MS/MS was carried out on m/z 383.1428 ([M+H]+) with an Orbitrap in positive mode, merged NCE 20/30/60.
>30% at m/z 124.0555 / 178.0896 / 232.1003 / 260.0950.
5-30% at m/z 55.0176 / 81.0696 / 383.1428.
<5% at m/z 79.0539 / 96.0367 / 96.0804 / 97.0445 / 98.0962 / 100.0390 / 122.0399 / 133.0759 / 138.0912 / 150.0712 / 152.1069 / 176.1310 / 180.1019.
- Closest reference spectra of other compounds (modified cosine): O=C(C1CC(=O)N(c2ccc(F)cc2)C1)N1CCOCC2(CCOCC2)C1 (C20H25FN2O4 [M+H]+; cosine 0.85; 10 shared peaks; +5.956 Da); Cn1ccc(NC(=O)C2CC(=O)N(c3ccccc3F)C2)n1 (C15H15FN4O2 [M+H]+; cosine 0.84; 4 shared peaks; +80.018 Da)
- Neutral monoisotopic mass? 382.1363
- From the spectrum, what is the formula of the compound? C18H23FN2O4S
- Structure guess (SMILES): O=S(C)(=O)CC1CCCN(C(=O)C2CC(=O)N(c3cccc(F)c3)C2)C1
